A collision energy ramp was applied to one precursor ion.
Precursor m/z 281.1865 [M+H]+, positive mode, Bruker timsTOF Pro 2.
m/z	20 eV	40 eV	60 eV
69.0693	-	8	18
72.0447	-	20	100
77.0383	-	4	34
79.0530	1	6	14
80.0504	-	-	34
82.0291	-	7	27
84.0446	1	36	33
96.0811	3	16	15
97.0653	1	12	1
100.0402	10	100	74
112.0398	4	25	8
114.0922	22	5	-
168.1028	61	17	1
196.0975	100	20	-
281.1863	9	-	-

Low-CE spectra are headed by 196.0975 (C10H14NO3+); high-CE spectra are headed by 72.0447 (C3H6NO+).
fragments: 196.0975 C10H14NO3+, 168.1028 C9H14NO2+, 114.0922 C6H12NO+, 112.0398 C5H6NO2+, 100.0402 C4H6NO2+, 97.0653 C6H9O+, 96.0811 C6H10N+, 84.0446 C4H6NO+
formula: C15H24N2O3
smiles: O=C(CCC(=O)N1CC(O)(C2CC2)C1)NC1CCCC1
